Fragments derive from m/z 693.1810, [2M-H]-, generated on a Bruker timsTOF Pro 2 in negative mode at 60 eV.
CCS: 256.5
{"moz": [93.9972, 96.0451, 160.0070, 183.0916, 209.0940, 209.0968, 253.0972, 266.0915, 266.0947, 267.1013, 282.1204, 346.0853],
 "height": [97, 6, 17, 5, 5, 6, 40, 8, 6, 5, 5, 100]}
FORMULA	C16H17N3O4S
GROUPS	amide; sulfonamide; benzene ring; indole; furan
SMILES	CCn1ccc2ccc(NC(=O)c3coc(S(=O)(=O)NC)c3)cc21
NAME	N-(1-ethyl-1H-indol-6-yl)-5-(methylsulfamoyl)furan-3-carboxamide
